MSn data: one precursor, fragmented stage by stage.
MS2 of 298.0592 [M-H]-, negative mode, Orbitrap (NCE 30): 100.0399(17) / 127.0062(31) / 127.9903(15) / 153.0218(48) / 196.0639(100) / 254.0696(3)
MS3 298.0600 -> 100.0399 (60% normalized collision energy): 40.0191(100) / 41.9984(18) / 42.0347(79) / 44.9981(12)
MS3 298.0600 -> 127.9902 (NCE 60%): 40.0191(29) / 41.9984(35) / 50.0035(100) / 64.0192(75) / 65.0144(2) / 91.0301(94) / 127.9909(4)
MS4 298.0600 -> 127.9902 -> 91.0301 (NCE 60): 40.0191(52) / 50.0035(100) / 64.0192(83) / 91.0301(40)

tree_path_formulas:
C12H13ClN3O4- -(C8H7ClN2O2)-> C4H6NO2-
C12H13ClN3O4- -(C7H10N2O3)-> C5H3ClNO-
formula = C12H14ClN3O4
smiles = O=C(O)c1cnc(N2CCN(C(=O)CO)CC2)c(Cl)c1
